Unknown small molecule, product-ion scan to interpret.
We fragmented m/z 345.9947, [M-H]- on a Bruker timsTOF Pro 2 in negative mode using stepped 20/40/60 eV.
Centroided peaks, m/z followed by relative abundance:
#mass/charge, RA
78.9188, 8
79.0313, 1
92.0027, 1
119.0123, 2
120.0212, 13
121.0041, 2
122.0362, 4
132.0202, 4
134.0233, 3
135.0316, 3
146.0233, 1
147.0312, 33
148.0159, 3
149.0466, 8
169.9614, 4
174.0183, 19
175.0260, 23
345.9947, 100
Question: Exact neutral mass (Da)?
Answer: 347.0018
Question: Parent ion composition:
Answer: C13H9BrN5O2-
Question: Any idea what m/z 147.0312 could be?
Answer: C6H3N4O-
Question: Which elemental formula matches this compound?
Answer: C13H10BrN5O2
Question: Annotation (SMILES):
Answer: O=C(Cn1[nH]cc2c(=O)ncnc1-2)Nc1cccc(Br)c1
